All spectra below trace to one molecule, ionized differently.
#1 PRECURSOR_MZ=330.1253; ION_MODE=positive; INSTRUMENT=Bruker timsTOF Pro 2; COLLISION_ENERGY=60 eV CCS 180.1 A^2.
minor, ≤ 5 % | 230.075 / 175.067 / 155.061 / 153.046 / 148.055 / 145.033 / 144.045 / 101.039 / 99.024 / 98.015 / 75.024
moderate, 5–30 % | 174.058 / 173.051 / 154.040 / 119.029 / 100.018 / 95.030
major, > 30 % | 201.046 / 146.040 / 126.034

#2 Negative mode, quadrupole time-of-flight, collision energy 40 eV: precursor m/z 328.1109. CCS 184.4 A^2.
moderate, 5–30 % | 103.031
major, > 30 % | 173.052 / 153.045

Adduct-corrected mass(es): 329.1180 from 330.1253 as [M+H]+, 329.1182 from 328.1109 as [M-H]-.
Molecular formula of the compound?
C17H16FN3O3
Product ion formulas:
from the [M-H]- precursor, 173.052 C10H6FN2-, 153.045 C10H5N2-
What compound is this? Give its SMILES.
c1(-c2cncnc2)ccc(C(=O)N2CC(C)C(C(=O)O)C2)c(F)c1
